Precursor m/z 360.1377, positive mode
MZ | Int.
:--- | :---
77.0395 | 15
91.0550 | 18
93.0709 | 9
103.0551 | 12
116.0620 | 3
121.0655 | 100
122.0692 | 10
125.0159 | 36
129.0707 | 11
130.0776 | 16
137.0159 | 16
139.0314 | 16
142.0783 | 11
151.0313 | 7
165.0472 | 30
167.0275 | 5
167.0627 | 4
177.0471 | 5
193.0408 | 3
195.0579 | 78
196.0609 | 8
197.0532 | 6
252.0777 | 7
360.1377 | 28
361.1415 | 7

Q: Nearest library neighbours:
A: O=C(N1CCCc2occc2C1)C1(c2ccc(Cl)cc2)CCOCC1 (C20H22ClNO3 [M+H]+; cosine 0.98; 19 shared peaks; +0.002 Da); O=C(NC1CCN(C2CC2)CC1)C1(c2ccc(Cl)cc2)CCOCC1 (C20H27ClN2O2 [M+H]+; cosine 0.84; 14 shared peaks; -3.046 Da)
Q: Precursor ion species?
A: [M+K]+
Q: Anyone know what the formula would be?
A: C21H23NO2
Q: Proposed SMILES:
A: COc1ccccc1C1CC1C(=O)NCC1CCc2ccccc21
Q: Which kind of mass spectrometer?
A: Bruker timsTOF Pro 2
Q: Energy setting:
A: stepped 20/40/60 eV
